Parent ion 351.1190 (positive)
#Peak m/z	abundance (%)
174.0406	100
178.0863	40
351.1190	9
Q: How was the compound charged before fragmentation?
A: [M+H]+
Q: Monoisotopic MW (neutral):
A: 350.1123
Q: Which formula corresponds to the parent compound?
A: C17H22N2O2S2
Q: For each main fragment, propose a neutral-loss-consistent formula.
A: 178.0863 C10H12NO2+; 174.0406 C7H12NS2+
Q: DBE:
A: 8
Q: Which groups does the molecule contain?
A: amide, methoxy, thioether, benzene ring, thiazole
Q: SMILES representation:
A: N(C(=O)CCSc1nc(C(C)(C)C)cs1)c1ccc(OC)cc1
Q: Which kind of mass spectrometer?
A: Orbitrap ID-X
Q: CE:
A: 20% (normalized)
